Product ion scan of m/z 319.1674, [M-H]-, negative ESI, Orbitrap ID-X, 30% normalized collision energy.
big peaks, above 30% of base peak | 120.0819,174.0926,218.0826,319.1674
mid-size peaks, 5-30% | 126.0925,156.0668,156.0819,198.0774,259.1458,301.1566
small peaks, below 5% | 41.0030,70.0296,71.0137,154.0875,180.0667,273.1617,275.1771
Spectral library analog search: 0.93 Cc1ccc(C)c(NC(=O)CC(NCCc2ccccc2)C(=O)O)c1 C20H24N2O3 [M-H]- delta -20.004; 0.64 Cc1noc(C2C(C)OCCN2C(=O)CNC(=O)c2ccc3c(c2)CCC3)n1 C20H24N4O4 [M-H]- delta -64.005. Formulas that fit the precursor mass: C16H29ClO4 (-2.4 ppm), C17H24N2O4 (+3.3 ppm), C15H21FN6O (-4.4 ppm); 12 CHNOPSFCl formulas within 5 ppm. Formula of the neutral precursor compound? C17H24N2O4. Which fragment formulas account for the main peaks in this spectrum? 301.1566 C17H21N2O3-; 259.1458 C15H19N2O2-; 218.0826 C12H12NO3-; 198.0774 C9H12NO4-; 174.0926 C11H12NO-; 156.0668 C7H10NO3-; 126.0925 C7H12NO-; 120.0819 C8H10N-. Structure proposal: CCc1ccccc1NC(=O)CC(NCC1CCCO1)C(=O)O.
